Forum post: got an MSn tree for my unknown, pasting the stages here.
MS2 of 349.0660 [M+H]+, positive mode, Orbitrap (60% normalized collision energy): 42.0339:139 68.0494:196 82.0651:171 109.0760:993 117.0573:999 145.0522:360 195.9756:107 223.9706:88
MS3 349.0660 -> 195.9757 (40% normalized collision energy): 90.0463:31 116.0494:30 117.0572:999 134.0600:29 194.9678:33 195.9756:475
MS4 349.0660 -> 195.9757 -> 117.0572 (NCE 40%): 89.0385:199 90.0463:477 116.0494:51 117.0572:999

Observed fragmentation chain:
C15H18BrN4O+ -(C7H11N3O)-> C8H7BrN+ -(Br)-> C8H7N+
Elemental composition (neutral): C15H17BrN4O
Suggested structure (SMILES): Cn1cc(CCNC(=O)c2cc(Br)cnc2C2CC2)cn1
